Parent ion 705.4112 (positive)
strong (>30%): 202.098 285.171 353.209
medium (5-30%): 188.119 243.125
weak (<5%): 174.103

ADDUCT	[2M+H]+
FORMULA	C19H24N6O
FRAGMENTS	353.209 C19H25N6O+; 285.171 C16H21N4O+; 202.098 C11H12N3O+
RDBE	11
GROUPS	amide, pyridine, piperidine, imidazole, pyrazole
NAME	3-(1H-imidazol-1-yl)-1-[6-methyl-1-(propan-2-yl)-1H-pyrazolo[3,4-b]pyridine-4-carbonyl]piperidine
SMILES	Cc1cc(C(=O)N2CCCC(n3ccnc3)C2)c2cnn(C(C)C)c2n1
INSTRUMENT	Bruker timsTOF Pro 2
COLLISION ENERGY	60 eV
CCS	258.1
